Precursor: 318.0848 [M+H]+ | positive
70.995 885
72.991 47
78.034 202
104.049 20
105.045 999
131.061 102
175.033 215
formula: C14H15N5S2
smiles: CC(C)c1nnc(NCc2csc(-c3ccccn3)n2)s1
instrument: Bruker timsTOF Pro 2
collision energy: 60 eV
ccs: 171.7
